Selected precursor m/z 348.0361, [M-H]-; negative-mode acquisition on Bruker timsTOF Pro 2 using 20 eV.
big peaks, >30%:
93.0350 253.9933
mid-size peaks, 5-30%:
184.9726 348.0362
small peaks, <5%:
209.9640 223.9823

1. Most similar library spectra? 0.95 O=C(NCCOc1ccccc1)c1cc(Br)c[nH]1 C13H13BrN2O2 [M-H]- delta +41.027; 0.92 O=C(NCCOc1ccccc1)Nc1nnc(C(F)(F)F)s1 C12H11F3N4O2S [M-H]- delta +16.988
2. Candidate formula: C15H16BrN3O2
3. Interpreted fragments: 253.9933 C9H9BrN3O-; 184.9726 C6H6BrN2-; 93.0350 C6H5O-
4. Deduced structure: O=C(NCCOc1ccccc1)c1[nH]nc(C2CC2)c1Br
